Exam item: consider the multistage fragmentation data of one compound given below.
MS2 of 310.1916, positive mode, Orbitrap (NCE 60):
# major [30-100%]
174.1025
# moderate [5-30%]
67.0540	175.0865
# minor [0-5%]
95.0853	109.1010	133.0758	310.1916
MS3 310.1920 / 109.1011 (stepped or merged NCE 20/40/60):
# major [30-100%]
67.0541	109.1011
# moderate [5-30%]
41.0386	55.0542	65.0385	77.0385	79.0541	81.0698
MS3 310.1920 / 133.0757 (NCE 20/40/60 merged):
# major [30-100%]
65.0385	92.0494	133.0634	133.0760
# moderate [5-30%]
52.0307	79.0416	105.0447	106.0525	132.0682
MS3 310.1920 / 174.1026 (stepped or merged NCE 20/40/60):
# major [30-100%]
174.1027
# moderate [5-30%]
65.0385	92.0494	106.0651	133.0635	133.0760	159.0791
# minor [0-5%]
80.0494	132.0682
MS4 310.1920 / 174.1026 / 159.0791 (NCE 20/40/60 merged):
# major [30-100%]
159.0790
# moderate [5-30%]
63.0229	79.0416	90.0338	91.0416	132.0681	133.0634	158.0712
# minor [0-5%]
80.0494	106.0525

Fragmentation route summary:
C19H24N3O+, minus C11H11N3O gives C8H13+
C19H24N3O+, minus C9H12O gives C10H12N3+, minus CH3 gives C9H9N3+
adduct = [M+H]+
formula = C19H23N3O
class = Benzodiazines
smiles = Cc1nc2ccc(NC(=O)CC3CC4CCC3C4)cc2nc1C
name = 2-bicyclo[2.2.1]hept-2-yl-N-(2,3-dimethylquinoxalin-6-yl)acetamide
